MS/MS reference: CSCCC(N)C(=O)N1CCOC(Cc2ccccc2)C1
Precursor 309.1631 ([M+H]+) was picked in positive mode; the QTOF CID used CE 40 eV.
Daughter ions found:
- >30%: 178.1228, 91.0543, 117.0702, 104.0529
- 5-30%: 74.0603, 261.1595, 176.1067, 72.0447
Ion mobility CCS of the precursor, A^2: 170.5
